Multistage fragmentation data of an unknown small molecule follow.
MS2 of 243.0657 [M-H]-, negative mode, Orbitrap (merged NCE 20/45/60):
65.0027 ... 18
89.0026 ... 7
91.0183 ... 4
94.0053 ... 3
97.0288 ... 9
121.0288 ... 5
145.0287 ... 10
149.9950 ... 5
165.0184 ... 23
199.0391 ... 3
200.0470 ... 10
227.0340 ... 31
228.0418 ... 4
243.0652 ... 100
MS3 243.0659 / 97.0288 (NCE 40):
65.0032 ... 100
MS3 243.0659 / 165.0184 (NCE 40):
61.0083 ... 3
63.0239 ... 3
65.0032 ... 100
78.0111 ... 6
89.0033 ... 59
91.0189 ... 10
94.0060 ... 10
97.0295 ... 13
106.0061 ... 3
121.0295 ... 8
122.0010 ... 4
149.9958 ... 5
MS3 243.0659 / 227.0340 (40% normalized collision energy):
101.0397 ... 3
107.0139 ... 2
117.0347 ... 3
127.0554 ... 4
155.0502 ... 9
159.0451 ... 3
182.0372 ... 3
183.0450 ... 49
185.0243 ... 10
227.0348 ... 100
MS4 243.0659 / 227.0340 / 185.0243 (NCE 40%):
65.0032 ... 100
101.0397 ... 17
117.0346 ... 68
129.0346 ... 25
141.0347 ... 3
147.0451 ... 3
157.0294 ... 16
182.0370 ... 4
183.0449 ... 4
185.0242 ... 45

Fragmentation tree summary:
C14H11O4-, minus C9H6O2 gives C5H5O2-
C14H11O4-, minus C6H6 gives C8H5O4-
C14H11O4-, minus CH4 gives C13H7O4-, minus C2H2O gives C11H5O3-
{"formula": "C14H12O4", "class": "Benzene and substituted derivatives", "np_class": "Polyketides / Phloroglucinols / Acyl phloroglucinols", "smiles": "c1(O)cc(OC)cc(O)c1C(=O)c1ccccc1", "name": "Cotoin", "reported_from": "Garcinia virgata"}
